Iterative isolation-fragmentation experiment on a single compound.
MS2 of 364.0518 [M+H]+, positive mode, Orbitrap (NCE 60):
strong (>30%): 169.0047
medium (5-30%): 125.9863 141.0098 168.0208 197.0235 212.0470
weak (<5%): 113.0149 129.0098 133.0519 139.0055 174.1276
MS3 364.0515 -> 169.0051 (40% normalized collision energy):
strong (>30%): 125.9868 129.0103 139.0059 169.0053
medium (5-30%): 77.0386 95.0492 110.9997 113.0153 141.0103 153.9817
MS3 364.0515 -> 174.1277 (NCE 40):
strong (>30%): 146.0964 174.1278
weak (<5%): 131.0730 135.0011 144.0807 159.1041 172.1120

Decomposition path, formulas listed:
C16H15ClN3O3S+ -(C8H9N3OS)-> C8H6ClO2+
- So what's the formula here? C16H14ClN3O3S
- Give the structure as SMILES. COc1cc(Cl)ccc1C(=O)NCCn1cnc2ccsc2c1=O
